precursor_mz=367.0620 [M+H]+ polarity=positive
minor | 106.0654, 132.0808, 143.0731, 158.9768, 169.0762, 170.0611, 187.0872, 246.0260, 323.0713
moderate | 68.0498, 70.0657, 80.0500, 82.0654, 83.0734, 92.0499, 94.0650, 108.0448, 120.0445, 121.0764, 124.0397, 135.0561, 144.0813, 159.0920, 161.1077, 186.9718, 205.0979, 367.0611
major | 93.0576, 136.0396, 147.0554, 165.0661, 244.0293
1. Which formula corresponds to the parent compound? C17H16Cl2N2O3
2. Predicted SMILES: O=C(O)c1cccnc1CN1CCC(Oc2ccc(Cl)c(Cl)c2)C1
3. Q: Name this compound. 2-{[3-(3,4-dichlorophenoxy)pyrrolidin-1-yl]methyl}pyridine-3-carboxylic acid
4. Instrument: Bruker timsTOF Pro 2
5. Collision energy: 40 eV
6. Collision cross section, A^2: 184.6
